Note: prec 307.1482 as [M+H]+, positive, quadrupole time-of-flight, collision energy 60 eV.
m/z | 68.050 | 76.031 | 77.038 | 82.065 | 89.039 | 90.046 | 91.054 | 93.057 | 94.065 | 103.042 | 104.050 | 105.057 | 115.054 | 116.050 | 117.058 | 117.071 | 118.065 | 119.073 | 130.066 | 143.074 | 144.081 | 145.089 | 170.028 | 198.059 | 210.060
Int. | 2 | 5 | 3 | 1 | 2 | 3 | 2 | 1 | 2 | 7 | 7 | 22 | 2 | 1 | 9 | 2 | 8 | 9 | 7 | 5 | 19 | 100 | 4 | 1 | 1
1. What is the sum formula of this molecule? C16H22N2O2S
2. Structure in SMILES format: CCS(=O)(=O)c1ccc(N2CCC(N3CC=CC3)C2)cc1
